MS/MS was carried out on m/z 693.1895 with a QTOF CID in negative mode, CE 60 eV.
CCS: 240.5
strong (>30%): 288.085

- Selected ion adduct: [2M-H]-
- What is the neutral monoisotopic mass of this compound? 347.0981
- Identify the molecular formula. C15H16F3NO5
- Anyone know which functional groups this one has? carboxylic acid, amide, benzene ring, morpholine, trifluoromethyl
- Suggested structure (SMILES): N1(C(=O)c2ccc(OCC(=O)O)cc2)CCOC(C)(C(F)(F)F)C1
